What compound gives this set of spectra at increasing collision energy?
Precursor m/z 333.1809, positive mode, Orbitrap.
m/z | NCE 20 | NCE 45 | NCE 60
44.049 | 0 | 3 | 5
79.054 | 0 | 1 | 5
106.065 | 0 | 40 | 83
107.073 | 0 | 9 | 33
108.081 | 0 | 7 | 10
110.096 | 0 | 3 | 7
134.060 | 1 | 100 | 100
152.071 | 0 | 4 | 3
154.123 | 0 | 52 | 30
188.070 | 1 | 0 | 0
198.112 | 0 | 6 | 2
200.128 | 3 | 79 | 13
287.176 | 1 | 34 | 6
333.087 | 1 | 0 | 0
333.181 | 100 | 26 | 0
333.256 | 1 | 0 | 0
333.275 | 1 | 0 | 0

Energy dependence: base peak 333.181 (C18H25N2O4+) at low CE -> 134.060 (C8H8NO+) at high CE.
Question: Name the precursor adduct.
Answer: [M+H]+
Question: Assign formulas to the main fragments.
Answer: 287.176 C17H23N2O2+; 200.128 C10H18NO3+; 154.123 C9H16NO+; 134.060 C8H8NO+; 108.081 C7H10N+; 107.073 C7H9N+; 106.065 C7H8N+
Question: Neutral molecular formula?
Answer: C18H24N2O4
Question: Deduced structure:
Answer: Cc1ccncc1CC(=O)N1CCC(C2CCC(C(=O)O)O2)CC1
